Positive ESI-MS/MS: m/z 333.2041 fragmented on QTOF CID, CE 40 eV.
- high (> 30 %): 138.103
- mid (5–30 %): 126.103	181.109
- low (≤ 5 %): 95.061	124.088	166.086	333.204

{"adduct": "[M+H]+", "formula": "C16H24N6O2", "groups": "amide, aniline nitrogen, imidazole, pyrazole", "smiles": "CN(C)c1ncc(CNC(=O)C2CCCOC2c2cn[nH]c2)n1C"}
